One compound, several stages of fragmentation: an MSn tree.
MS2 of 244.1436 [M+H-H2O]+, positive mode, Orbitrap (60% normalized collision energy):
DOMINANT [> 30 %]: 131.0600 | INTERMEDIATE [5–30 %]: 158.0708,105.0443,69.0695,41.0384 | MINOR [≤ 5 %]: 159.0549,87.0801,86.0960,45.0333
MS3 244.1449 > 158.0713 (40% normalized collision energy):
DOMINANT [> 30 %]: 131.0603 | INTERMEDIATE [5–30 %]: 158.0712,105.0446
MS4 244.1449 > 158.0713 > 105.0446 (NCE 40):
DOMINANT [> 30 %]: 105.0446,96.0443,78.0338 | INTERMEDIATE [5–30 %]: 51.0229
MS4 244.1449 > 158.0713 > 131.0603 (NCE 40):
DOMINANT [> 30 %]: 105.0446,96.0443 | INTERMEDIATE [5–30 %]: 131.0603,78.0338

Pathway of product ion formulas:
C14H18N3O+ -(C5H10O)-> C9H8N3+ -(C3H3N)-> C6H5N2+
C14H18N3O+ -(C5H10O)-> C9H8N3+ -(CHN)-> C8H7N2+
Formula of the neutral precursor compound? C14H19N3O2. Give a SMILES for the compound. CC(O)C(C)(C)NC(=O)Cc1cn2ccccc2n1.
